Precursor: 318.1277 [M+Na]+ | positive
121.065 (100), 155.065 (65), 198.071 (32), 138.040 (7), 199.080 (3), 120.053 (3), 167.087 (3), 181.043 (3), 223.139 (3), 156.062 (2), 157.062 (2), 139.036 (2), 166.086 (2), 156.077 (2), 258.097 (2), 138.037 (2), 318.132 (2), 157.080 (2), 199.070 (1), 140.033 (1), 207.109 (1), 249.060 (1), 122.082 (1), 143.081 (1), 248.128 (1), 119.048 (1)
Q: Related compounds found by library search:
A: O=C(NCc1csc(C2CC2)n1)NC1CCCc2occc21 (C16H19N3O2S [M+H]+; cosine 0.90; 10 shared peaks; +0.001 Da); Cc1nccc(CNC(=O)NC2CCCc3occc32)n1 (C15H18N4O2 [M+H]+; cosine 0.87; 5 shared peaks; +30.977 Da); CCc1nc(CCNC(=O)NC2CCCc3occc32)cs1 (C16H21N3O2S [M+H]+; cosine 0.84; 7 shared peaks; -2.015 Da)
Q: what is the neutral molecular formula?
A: C13H20F3NO3
Q: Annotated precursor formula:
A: C13H20F3NNaO3+
Q: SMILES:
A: COC(=O)C1CCCCCC1NC(=O)CCC(F)(F)F
Q: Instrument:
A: Bruker timsTOF Pro 2
Q: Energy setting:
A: 20 eV
Q: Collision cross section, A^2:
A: 176.2
